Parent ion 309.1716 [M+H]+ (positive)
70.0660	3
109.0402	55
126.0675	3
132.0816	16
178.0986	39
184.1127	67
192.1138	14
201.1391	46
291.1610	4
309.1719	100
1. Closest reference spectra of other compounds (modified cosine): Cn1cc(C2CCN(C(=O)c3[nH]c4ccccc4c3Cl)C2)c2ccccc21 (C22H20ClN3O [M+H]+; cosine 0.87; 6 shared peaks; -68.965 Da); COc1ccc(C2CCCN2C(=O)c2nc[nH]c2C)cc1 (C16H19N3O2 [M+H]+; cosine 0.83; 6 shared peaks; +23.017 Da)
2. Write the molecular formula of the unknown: C18H20N4O
3. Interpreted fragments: 201.1391 C13H17N2+; 184.1127 C13H14N+; 178.0986 C9H12N3O+; 132.0816 C9H10N+; 109.0402 C5H5N2O+
4. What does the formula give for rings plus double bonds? 11
5. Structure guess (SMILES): O=C(Cc1ncc[nH]1)N1CCCCC1c1cc2ccccc2[nH]1
6. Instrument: Bruker timsTOF Pro 2
7. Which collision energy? 20 eV
8. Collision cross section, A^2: 169.4
